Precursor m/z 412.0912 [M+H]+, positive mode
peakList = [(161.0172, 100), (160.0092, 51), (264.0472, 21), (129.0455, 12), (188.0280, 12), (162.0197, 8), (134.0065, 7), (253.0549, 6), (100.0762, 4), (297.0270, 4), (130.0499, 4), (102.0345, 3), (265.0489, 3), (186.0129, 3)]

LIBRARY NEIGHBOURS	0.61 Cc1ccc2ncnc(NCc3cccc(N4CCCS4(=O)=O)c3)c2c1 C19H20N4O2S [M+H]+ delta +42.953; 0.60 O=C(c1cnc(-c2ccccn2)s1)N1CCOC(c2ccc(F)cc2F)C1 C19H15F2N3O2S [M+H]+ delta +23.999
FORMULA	C19H17N5O2S2
FRAGMENTS	297.0270 C14H9N4S2+; 253.0549 C13H9N4S+; 100.0762 C5H10NO+
DIAGNOSTIC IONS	100.0762 = methylene-morpholinium
GROUPS	amide, thioether, benzene ring, morpholine, thiophene, pyrimidine
SMILES	O=C(CSc1nc2ccccc2c2nc(-c3cccs3)nn12)N1CCOCC1
NAME	1-(morpholin-4-yl)-2-{[2-(thiophen-2-yl)-[1,2,4]triazolo[1,5-c]quinazolin-5-yl]sulfanyl}ethan-1-one
INSTRUMENT	Bruker timsTOF Pro 2
COLLISION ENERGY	60 eV
CCS	199.2
